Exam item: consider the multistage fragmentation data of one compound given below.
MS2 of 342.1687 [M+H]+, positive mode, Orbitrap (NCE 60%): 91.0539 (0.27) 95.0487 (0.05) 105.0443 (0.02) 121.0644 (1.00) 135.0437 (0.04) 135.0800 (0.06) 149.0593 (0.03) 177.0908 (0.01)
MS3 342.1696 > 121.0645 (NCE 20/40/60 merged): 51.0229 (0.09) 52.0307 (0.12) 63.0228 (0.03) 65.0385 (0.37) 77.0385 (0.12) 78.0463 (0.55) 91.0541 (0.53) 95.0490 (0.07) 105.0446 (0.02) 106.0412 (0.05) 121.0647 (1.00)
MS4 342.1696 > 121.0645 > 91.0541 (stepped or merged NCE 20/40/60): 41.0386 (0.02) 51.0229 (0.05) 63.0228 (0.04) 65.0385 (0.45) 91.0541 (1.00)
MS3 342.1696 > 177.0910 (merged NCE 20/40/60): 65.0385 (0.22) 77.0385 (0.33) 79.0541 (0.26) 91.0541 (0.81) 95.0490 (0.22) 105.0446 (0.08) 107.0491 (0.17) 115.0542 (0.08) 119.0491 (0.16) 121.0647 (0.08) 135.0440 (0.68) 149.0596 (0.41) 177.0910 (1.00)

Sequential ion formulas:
C20H24NO4+ -(C12H15NO3)-> C8H9O+ -(CH2O)-> C7H7+
C20H24NO4+ -(C9H11NO2)-> C11H13O2+
What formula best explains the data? C20H23NO4
Enter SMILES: c1c(CNC(=O)COc2cccc3c2OC(C)(C)C3)cccc1OC
